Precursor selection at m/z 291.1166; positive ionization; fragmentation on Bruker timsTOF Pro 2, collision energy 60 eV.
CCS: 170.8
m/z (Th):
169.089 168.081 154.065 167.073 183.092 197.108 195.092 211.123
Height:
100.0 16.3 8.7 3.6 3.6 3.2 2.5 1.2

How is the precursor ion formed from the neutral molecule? [M+H]+
Exact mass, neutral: 290.1089
Which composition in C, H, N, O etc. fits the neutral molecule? C15H18N2O2S
Structure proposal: CCN(Cc1cccc(-c2ccncc2)c1)S(C)(=O)=O
